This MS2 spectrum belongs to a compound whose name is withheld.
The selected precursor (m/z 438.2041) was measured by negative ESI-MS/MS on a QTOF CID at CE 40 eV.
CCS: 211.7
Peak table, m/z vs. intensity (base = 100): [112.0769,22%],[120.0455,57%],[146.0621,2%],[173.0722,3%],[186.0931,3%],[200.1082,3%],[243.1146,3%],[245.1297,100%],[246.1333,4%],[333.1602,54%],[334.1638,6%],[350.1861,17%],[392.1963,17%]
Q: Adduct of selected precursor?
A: [M+HCOO]-
Q: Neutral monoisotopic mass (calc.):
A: 393.2052
Q: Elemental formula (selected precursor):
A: C24H28N3O5-
Q: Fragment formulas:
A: 333.1602 C21H21N2O2-; 245.1297 C14H17N2O2-; 120.0455 C7H6NO-
Q: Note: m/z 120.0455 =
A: C7H6NO-
Q: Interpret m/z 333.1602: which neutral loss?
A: C3H7NO3
Q: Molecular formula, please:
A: C23H27N3O3
Q: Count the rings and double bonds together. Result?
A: 12
Q: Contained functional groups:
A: amide; benzene ring; piperidine
Q: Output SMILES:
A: CC(=O)NC(CC(=O)NC1CCN(C(=O)c2ccccc2)CC1)c1ccccc1
